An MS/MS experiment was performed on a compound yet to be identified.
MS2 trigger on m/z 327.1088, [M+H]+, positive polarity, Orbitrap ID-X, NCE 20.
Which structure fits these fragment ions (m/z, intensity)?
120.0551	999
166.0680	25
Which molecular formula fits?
C16H14N4O4
Double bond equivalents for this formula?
12
Please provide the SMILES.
O=C(NC(C(=O)O)n1nnc2ccccc21)OCc1ccccc1
